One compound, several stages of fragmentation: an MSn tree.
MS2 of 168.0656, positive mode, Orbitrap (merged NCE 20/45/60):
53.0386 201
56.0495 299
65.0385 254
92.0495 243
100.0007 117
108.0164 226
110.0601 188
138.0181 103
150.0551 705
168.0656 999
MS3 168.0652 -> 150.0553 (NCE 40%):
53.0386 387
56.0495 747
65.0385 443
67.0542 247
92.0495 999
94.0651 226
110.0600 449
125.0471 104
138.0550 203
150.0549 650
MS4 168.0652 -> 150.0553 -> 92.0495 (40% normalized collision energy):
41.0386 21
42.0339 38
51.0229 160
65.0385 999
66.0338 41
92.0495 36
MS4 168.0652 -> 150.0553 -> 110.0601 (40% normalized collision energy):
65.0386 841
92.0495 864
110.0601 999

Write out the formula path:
C8H10NO3+ -(H2O)-> C8H8NO2+ -(C2H2O2)-> C6H6N+
C8H10NO3+ -(H2O)-> C8H8NO2+ -(C2O)-> C6H8NO+
Question: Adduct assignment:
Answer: [M+H]+
Question: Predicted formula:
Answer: C8H9NO3
Question: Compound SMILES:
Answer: Cc1ccc(C(=O)O)c(=O)n1C
